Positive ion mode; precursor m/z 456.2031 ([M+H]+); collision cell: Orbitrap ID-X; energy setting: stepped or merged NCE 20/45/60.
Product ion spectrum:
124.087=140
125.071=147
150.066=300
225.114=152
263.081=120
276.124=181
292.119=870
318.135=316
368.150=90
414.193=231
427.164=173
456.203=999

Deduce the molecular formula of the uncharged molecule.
C26H25N5O3
Best-matching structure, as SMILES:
CCOc1cc(C2CC(=O)Nc3c2c(-c2ccccc2)nn3-c2nc(C)cc(C)n2)ccc1O
